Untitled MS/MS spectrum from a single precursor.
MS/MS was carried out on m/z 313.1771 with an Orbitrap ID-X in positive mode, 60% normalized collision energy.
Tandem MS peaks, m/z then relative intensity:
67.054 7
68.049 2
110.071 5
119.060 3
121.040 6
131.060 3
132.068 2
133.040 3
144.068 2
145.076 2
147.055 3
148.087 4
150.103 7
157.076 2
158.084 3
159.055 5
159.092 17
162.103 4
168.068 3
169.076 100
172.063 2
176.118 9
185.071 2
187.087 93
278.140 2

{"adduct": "[M+H]+", "neutral_mass": "312.1699", "precursor_ion": "C16H21N6O+", "fragments": "187.087 C11H11N2O+, 169.076 C11H9N2+, 159.092 C10H11N2+", "formula": "C16H20N6O", "rdbe": "10", "groups": "amide; aniline nitrogen; pyridine; piperidine", "smiles": "NC(=O)c1cnccc1N1CCC(c2nnc3n2CCC3)CC1"}
